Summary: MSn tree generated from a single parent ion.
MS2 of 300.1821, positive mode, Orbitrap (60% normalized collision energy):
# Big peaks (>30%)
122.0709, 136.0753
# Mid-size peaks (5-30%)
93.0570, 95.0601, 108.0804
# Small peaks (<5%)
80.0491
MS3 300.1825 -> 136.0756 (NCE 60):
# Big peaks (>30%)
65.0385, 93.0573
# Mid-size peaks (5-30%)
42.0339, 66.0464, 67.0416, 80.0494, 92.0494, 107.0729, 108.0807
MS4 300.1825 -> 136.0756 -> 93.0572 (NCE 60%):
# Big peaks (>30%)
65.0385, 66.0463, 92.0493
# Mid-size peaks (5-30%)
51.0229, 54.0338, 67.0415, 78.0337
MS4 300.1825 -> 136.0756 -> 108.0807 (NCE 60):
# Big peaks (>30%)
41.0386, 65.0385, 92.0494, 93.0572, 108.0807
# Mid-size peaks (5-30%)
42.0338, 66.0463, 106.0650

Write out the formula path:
C16H22N5O+ -(C8H12N4)-> C8H10NO+ -(C2H3O)-> C6H7N+
C16H22N5O+ -(C8H12N4)-> C8H10NO+ -(CO)-> C7H10N+
{"adduct": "[M+H]+", "formula": "C16H21N5O", "smiles": "[nH]1c(C)cc(C)c(CNc2ncnc3c2CN(C)CC3)c1=O", "name": "4,6-dimethyl-3-[({6-methyl-5H,6H,7H,8H-pyrido[4,3-d]pyrimidin-4-yl}amino)methyl]-1,2-dihydropyridin-2-one"}
